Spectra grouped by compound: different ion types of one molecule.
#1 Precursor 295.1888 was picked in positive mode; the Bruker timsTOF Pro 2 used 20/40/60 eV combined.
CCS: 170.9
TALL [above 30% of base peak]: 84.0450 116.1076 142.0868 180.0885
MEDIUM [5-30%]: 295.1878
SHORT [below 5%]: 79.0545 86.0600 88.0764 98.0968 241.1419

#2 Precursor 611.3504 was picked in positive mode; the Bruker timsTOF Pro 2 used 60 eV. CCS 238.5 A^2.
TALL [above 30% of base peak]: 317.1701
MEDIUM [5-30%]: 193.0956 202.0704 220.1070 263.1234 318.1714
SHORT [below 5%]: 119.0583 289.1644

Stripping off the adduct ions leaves 294.1815 from 295.1888 as [M+H]+; 294.1806 from 611.3504 as [2M+Na]+.
Identify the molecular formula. C13H22N6O2
Determine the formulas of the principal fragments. from the [M+H]+ precursor, 180.0885 C7H10N5O+, 142.0868 C7H12NO2+, 116.1076 C6H14NO+, 86.0600 C4H8NO+, 84.0450 C4H6NO+
Structure, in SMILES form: C(NC(=O)N1CCCOCC1C)c1nnnn1CC1CC1
